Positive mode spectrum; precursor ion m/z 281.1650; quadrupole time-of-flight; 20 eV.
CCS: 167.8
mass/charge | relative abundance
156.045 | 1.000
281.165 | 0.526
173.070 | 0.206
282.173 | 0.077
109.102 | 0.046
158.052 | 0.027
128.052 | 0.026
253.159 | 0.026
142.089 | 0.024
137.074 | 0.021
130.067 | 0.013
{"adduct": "[M+H-H2O]+", "neutral_mass": "298.1681", "candidate_formulas": "C18H22N2O2 (+0.5 ppm), C13H22F4N2O (+4.9 ppm), C16H27O3P (-5.0 ppm), C8H23FN8OS (-5.6 ppm); 25 CHNOPSFCl formulas within 10 ppm", "formula": "C18H22N2O2", "rdbe": "9", "groups": "amide, alcohol, benzene ring, pyridine", "smiles": "O=C(NCC1(O)CCCCCC1)c1cccc2ncccc12"}
